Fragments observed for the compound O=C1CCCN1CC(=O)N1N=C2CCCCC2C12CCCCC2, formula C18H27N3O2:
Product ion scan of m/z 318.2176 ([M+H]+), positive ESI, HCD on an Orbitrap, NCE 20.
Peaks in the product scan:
98.0600 22 C5H8NO+
126.0548 80 C6H8NO2+
193.1699 88 C12H21N2+
318.2174 100 C18H28N3O2+
